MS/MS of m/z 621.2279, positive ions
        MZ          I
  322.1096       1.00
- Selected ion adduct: [2M+Na]+
- What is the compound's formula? C14H21NO4S
- Report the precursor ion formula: C28H42N2NaO8S2+
- Ring/double-bond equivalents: 5
- Which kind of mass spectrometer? Bruker timsTOF Pro 2
- Energy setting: stepped 20/40/60 eV
- Collision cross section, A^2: 238.7
